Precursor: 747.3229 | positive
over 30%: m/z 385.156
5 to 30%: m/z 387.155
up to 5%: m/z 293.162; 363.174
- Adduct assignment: [2M+Na]+
- Formula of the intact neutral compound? C19H26N2O3S
- What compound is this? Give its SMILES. Cc1ccccc1C1CC(N(C(=O)CN2CCCS2(=O)=O)C2CC2)C1
- Instrument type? Bruker timsTOF Pro 2
- CE: stepped 20/40/60 eV
- CCS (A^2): 258.6
